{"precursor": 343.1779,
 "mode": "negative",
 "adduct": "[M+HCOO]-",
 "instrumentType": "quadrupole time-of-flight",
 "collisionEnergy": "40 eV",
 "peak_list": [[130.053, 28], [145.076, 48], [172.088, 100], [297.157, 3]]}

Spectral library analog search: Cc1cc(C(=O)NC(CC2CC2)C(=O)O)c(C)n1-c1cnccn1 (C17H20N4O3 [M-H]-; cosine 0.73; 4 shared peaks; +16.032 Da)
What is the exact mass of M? 298.1794
Which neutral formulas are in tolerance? C17H22N4O (+1.1 ppm), C16H27ClN2O (-5.0 ppm), C13H28ClFN2O2 (-8.8 ppm); 17 CHNOPSFCl formulas within 10 ppm
Neutral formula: C17H22N4O
Which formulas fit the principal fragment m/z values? 172.088 C10H10N3-, 145.076 C9H9N2-
Neutral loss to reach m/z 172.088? C8H13NO3
What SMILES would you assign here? Cc1c(NC(=O)NCC2(C)CCC2)cnn1-c1ccccc1
